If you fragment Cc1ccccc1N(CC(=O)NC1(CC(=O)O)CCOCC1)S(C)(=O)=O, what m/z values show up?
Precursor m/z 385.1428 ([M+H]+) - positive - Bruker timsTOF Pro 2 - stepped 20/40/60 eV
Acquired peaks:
[91.054,0.07]; [118.066,0.07]; [119.073,0.06]; [120.081,1.00]; [125.060,0.05]
[164.095,0.12]; [198.059,0.05]; [243.080,0.05]; [288.147,0.06]; [306.158,0.27]
[325.121,0.05]; [367.133,0.12]; [385.143,0.03]
CCS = 182.1
